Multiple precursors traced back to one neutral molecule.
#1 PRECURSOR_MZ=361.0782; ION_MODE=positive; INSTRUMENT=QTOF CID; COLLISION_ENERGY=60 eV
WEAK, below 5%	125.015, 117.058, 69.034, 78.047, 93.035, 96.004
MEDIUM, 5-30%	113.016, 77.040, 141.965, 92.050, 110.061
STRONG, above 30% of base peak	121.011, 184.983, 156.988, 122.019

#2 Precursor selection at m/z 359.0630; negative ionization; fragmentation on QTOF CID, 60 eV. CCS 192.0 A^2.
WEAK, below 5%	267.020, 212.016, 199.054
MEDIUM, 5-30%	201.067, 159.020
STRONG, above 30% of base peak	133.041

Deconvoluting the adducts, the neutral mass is 360.0709 from 361.0782 as [M+H]+; 360.0703 from 359.0630 as [M-H]-.
1. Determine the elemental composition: C18H17ClN2O2S
2. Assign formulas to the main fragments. from the [M+H]+ precursor, 184.983 C8H6ClOS+, 156.988 C7H6ClS+, 122.019 C7H6S+, 121.011 C7H5S+, 113.016 C6H6Cl+
3. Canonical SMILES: CSc1ccc(Cl)c(C(=O)Nc2cccc(NC(=O)C3CC3)c2)c1
